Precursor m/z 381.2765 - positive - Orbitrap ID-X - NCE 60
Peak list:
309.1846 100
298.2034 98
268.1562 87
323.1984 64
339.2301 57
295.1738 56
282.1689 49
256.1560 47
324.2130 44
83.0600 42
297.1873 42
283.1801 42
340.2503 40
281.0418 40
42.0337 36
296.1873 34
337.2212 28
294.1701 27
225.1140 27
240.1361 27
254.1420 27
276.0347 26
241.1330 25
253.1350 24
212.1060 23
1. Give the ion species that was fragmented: [M+H]+
2. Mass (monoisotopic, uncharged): 380.2688
3. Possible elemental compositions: C20H41ClO4 (-0.3 ppm), C22H32N6 (+1.0 ppm), C18H40N2O4S (-4.4 ppm); 13 CHNOPSFCl formulas within 5 ppm
4. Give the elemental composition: C22H32N6
5. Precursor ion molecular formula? C22H33N6+
6. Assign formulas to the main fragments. 339.2301 C19H27N6+; 323.1984 C18H23N6+; 296.1873 C17H22N5+; 268.1562 C15H18N5+; 42.0337 C2H4N+
7. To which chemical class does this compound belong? Pyridines and derivatives / Pyrazolylpyridines
8. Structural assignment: n1c(C)cc(N(CCC)CCC)n2nc(C)c(-c3cnc(N(C)C)cc3C)c12
